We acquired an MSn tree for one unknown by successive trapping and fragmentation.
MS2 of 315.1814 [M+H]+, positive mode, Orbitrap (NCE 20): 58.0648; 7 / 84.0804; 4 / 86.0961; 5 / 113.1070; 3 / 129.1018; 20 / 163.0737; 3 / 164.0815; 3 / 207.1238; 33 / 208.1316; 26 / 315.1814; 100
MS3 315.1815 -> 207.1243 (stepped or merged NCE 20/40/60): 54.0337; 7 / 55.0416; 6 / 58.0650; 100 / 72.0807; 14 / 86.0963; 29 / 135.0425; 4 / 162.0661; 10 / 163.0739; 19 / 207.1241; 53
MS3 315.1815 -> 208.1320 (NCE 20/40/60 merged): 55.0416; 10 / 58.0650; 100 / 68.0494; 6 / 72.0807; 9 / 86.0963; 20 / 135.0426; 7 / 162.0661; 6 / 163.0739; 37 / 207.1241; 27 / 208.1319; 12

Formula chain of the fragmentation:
C17H23N4O2+ -(C7H8O)-> C10H15N4O+
C17H23N4O2+ -(C7H7O)-> C10H16N4O+
Predicted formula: C17H22N4O2
Q: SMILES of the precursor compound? Cc1ccc(OCc2nc(C#N)c(NCCCN(C)C)o2)cc1
